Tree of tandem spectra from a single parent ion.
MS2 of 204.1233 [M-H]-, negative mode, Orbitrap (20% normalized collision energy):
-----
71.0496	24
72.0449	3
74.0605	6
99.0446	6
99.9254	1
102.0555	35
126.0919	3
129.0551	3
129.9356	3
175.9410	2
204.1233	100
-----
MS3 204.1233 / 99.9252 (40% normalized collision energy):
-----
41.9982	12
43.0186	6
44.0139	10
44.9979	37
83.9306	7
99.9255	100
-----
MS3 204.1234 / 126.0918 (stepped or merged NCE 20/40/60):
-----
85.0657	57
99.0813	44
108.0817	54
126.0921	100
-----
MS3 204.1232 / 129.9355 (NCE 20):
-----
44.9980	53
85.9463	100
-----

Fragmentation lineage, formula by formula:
C9H18NO4-, minus C2H6O3 gives C7H12NO-
{"formula": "C9H19NO4", "smiles": "CC(C)(CO)C(O)C(=O)NCCCO"}
